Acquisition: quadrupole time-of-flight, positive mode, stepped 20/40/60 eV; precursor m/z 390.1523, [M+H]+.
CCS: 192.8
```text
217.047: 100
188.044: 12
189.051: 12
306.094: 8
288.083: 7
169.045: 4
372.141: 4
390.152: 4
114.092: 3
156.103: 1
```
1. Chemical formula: C21H21F2NO4
2. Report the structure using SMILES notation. O=C(O)CCN(C(=O)c1ccc(-c2ccc(F)cc2)cc1F)C1CCOCC1
3. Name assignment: 3-(1-{3,4'-difluoro-[1,1'-biphenyl]-4-yl}-N-(oxan-4-yl)formamido)propanoic acid
